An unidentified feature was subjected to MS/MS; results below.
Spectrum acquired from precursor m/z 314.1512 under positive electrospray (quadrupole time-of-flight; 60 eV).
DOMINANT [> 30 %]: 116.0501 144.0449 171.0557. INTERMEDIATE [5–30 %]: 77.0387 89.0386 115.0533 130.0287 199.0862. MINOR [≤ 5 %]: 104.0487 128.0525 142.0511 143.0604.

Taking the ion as [M+H]+, the neutral mass is 314.1512 - 1.0073 = 313.1439 Da.
My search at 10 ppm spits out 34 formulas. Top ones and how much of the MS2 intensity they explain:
C15H24NO4P -1.2 ppm, 70%
C15H16FN7 -3.8 ppm, 99%
C17H19N3O3 +4.1 ppm, 99%
C14H21ClFN5 -9.7 ppm, 95%
Tied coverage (C17H19N3O3 / C15H16FN7). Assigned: C17H19N3O3 | +4.1 ppm | RDBE 10
Peak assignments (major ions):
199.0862 C12H11N2O+, loss of C5H9NO2
171.0557 C10H7N2O+, loss of C7H13NO2
143.0604 C9H7N2+, loss of C8H13NO3
77.0387 C6H5+, loss of C11H15N3O3; phenyl
Substructure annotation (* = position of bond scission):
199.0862 *C(=O)c1cnn(CC)c1-c1ccccc1
171.0557 *C(=O)c1cnn(*)c1-c1ccccc1
143.0604 *c1cnn(*)c1-c1ccccc1
77.0387 *c1ccccc1
Match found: C17H19N3O3 / CCn1ncc(C(=O)N2CC(C)(C(=O)O)C2)c1-c1ccccc1
